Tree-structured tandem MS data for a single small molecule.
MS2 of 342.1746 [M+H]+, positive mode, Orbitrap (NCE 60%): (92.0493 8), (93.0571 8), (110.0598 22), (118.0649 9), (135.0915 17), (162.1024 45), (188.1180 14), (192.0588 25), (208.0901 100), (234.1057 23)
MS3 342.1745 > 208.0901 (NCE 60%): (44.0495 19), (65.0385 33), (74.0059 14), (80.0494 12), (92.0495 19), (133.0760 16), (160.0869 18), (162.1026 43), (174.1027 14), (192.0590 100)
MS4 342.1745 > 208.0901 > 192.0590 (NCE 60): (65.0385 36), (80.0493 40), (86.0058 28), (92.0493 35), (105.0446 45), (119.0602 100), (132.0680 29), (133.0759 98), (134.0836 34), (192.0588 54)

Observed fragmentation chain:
C18H24N5S+ -(C8H10N2)-> C10H14N3S+ -(CH4)-> C9H10N3S+
Which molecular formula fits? C18H23N5S. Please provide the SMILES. C1CN(c2cc(C3CC3)nc(SC)n2)CCN1Cc1ccccn1.
